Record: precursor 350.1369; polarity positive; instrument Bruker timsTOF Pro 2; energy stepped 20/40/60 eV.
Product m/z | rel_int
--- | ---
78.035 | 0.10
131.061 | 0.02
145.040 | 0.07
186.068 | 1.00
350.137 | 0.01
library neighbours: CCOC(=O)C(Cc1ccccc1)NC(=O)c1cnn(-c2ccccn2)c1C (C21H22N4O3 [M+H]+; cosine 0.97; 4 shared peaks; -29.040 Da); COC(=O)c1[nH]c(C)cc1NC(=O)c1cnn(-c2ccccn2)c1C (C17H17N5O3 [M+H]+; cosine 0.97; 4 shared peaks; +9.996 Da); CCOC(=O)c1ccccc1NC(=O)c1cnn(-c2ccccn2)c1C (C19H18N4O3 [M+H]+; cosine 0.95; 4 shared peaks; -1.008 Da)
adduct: [M+H]+
candidate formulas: C10H20F4N5O2P (+1.6 ppm), C17H15N7O2 (+2.6 ppm), C9H19F4N7OS (-3.3 ppm), C12H23F4N3S2 (+7.7 ppm), C12H23F3NO5P (+8.7 ppm); 74 CHNOPSFCl formulas within 10 ppm
formula: C17H15N7O2
fragments: 186.068 C10H8N3O+, 78.035 C5H4N+
groups: amide, pyridine, furan, pyrazole
smiles: Cc1ccc(-c2nnc(NC(=O)c3cnn(-c4ccccn4)c3C)[nH]2)o1
